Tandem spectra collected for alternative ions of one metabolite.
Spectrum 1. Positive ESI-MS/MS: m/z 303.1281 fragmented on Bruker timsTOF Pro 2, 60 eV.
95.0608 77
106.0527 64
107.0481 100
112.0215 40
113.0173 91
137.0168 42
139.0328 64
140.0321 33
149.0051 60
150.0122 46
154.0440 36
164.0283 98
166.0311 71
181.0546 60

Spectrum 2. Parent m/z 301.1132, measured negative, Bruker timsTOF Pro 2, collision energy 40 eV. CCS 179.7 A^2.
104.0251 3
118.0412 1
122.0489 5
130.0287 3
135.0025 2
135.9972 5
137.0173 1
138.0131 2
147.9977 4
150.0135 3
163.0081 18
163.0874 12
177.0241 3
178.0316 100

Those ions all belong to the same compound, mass 302.1208 from 303.1281 as [M+H]+; 302.1205 from 301.1132 as [M-H]-.
Question: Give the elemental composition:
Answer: C15H18N4OS
Question: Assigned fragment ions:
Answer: from the [M+H]+ precursor, 181.0546 C7H9N4S+; 166.0311 C8H8NOS+; 164.0283 C7H6N3S+; 150.0122 C6H4N3S+
Question: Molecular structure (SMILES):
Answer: C=CCC(CC=C)C(=O)Nc1nc(-c2cnn(C)c2)cs1
